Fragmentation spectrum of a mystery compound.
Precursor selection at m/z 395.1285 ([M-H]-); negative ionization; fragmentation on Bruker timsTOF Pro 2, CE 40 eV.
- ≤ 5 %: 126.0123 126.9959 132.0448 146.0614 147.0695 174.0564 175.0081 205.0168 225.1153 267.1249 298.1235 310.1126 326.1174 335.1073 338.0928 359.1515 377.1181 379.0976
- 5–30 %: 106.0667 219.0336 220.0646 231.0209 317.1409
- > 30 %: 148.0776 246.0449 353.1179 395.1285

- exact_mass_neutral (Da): 396.1353
- Empirical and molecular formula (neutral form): C21H21ClN4O2
- Identify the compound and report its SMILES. CC(=O)Nc1ccc(C)c(C(=O)Nc2c(C)c(C)nn2-c2ccc(Cl)cc2)c1
